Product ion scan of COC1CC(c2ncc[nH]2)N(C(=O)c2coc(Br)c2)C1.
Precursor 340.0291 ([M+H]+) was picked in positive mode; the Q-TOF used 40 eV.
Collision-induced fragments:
High [above 30% of base peak] at m/z 172.9240 119.0612.
Mid [5-30%] at m/z 95.0613.
Low [below 5%] at m/z 78.0341.
Ion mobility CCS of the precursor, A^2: 169.6
